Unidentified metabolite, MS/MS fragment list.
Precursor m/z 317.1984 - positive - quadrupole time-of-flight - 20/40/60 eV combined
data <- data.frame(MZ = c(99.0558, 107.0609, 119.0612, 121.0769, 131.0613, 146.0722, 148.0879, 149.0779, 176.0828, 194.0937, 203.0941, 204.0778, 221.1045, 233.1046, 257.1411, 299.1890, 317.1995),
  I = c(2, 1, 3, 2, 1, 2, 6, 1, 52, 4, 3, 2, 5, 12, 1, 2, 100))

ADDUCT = [M+H]+
NEUTRAL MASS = 316.1899
PRECURSOR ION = C17H25N4O2+
FRAGMENTS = 233.1046 C11H13N4O2+, 221.1045 C10H13N4O2+, 203.0941 C10H11N4O+, 176.0828 C9H10N3O+, 148.0879 C8H10N3+
FORMULA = C17H24N4O2
RDBE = 8
GROUPS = amide, lactam, aniline nitrogen, pyridine, piperazine, pyrrolidine
NAME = 4-[2-(2-ethyl-3-methylpyrrolidine-1-carbonyl)pyridin-4-yl]piperazin-2-one
SMILES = CCC1C(C)CCN1C(=O)c1cc(N2CCNC(=O)C2)ccn1
